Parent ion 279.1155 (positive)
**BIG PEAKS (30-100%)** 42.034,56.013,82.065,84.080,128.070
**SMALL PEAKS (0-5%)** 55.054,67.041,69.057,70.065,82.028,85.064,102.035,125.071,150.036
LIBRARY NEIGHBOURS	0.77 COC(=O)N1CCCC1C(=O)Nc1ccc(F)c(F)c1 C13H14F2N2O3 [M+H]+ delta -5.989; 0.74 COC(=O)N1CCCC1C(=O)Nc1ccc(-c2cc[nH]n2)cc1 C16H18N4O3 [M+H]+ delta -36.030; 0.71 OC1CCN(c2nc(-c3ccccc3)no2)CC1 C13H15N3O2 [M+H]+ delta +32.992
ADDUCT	[M+H]+
FORMULA	C11H16F2N2O4
SMILES	COC(=O)N1CCCC1C(=O)N1CC(OC(F)F)C1
INSTRUMENT	Orbitrap ID-X
COLLISION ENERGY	NCE 60%
